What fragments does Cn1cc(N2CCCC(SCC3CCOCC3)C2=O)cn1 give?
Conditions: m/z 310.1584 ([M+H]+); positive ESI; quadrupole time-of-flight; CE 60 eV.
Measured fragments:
peaks = [(79.0546, 3), (81.0455, 4), (81.0705, 4), (92.0512, 3), (95.0610, 7), (96.0562, 6), (97.0652, 8), (99.0808, 3), (108.0568, 59), (109.0767, 4), (110.0721, 13), (134.0725, 3), (148.0878, 10), (150.1036, 100), (178.0979, 22), (179.1055, 2)]
